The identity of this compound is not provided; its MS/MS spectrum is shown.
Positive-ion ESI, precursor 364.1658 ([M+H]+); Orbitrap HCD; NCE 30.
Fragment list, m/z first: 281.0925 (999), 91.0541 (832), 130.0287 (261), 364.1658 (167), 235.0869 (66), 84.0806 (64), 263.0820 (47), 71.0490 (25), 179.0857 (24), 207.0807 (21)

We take [M+H]+, so the intact neutral weighs 364.1658 - 1.0073 = 363.1585 Da.
Within 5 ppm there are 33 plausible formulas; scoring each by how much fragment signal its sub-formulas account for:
C13H23ClFN7O2 -0.2 ppm, 89%
C12H23FN7O3P +0.3 ppm, 89%
C21H21N3O3 +0.6 ppm, 100%
C14H21N9OS -1.2 ppm, 96%
The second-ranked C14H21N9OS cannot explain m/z 235.0869, whereas C21H21N3O3 assigns it as C15H11N2O+.
Most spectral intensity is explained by C21H21N3O3; it sits at +0.6 ppm with RDBE 13.
Identify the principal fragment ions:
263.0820 C16H11N2O2+, loss of C5H11NO
235.0869 C15H11N2O+, loss of C6H11NO2
130.0287 C8H4NO+, loss of C13H18N2O2
91.0541 C7H7+, loss of C14H15N3O3; benzyl/tropylium
84.0806 C5H10N+, loss of C16H12N2O3
Substructure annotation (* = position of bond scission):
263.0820 *C(=O)c1nn(Cc2ccccc2)c(=O)c2ccccc12
235.0869 *c1nn(Cc2ccccc2)c(=O)c2ccccc12
91.0541 *Cc1ccccc1
Formula C21H21N3O3 - structure CN(C(=O)c1nn(Cc2ccccc2)c(=O)c2ccccc12)C1CCOC1.
